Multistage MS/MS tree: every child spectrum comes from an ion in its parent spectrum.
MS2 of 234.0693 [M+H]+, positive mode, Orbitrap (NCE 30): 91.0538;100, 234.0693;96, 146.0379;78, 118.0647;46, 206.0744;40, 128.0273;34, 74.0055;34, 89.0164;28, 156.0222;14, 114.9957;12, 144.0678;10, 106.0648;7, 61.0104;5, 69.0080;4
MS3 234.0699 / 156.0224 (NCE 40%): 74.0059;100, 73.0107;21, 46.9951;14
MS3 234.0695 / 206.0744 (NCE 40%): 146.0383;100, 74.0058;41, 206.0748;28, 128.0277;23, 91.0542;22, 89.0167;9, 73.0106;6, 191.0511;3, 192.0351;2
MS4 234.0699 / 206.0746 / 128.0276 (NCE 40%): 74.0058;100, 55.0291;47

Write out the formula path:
C11H12N3OS+, minus C6H6 gives C5H6N3OS+
C11H12N3OS+, minus CO gives C10H12N3S+, minus C6H6 gives C4H6N3S+
- Anyone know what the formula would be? C11H11N3OS
- Putative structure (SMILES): CSc1nc(=O)c(Cc2ccccc2)n[nH]1
